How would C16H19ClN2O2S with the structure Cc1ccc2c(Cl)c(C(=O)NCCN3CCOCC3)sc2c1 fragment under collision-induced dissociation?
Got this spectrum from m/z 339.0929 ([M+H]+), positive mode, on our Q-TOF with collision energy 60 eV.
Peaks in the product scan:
m/z 137.016 13 | 146.019 21 <C9H6S+> | 180.988 100 <C9H6ClS+> | 208.983 99 <C10H6ClOS+>
